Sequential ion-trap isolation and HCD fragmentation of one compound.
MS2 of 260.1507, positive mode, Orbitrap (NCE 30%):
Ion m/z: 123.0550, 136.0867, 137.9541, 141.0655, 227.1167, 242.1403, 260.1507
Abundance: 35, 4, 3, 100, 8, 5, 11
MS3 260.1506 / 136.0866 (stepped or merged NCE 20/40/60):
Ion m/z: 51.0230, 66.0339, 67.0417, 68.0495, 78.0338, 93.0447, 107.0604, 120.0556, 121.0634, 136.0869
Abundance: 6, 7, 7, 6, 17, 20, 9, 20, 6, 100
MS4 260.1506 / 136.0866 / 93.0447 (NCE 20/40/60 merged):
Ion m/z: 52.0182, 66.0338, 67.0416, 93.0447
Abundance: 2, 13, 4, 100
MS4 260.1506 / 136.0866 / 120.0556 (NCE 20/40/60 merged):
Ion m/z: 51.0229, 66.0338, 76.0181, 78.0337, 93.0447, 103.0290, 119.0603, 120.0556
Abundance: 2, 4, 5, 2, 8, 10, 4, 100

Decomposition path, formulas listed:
C13H18N5O+, minus C6H8N2O gives C7H10N3+, minus C2H5N gives C5H5N2+
C13H18N5O+, minus C6H8N2O gives C7H10N3+, minus CH4 gives C6H6N3+
Question: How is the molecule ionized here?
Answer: [M+H]+
Question: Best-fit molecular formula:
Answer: C13H17N5O
Question: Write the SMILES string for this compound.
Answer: Cc1cc(C(=O)Nc2cccnc2N(C)C)nn1C
